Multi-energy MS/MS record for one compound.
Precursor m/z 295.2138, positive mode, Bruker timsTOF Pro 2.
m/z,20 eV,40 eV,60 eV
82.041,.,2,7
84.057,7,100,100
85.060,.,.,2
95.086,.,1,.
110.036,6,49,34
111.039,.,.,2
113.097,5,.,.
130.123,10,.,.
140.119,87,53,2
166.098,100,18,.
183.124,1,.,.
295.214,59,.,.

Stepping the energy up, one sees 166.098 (C8H12N3O+) lose its lead to 84.057 (C3H6N3+).
Question: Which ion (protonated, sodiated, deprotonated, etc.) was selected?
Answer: [M+H]+
Question: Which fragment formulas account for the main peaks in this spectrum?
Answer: 166.098 C8H12N3O+; 140.119 C7H14N3+; 110.036 C4H4N3O+; 84.057 C3H6N3+
Question: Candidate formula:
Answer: C15H26N4O2
Question: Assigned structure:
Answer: CCCCn1nccc1NC(=O)NC(C)C1CCOCC1
Question: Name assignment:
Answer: 3-(1-butyl-1H-pyrazol-5-yl)-1-[1-(oxan-4-yl)ethyl]urea
